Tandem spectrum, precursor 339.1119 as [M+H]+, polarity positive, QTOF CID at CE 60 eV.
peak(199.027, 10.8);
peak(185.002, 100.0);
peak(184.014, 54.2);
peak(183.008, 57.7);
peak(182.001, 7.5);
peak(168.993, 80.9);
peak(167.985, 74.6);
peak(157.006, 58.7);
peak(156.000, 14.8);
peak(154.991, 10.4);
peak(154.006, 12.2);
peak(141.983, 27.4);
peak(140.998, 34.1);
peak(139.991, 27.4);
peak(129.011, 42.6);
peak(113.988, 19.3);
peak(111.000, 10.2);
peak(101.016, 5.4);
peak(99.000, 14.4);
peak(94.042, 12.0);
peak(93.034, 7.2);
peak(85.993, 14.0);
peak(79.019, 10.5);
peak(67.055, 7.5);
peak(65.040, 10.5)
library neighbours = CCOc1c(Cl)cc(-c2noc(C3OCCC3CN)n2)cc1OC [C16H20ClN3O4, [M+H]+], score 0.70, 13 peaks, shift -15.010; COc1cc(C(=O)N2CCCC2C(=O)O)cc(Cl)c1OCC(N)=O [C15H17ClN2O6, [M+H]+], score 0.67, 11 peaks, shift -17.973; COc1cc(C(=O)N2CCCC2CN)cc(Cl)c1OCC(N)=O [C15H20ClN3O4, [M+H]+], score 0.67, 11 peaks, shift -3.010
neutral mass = 338.1033
candidate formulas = C16H19ClN2O4 (+3.8 ppm), C11H19ClF4N2O3 (+7.7 ppm), C14H18F4N2OS (-8.8 ppm); 82 CHNOPSFCl formulas within 10 ppm
formula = C16H19ClN2O4
fragments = 199.027 C8H8ClN2O2+, 157.006 C7H6ClO2+, 129.011 C6H6ClO+
groups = methoxy, benzene ring, aryl chloride
smiles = CCOc1c(Cl)cc(-c2nnc(C3CCCOC3)o2)cc1OC
name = 2-(3-chloro-4-ethoxy-5-methoxyphenyl)-5-(oxan-3-yl)-1,3,4-oxadiazole
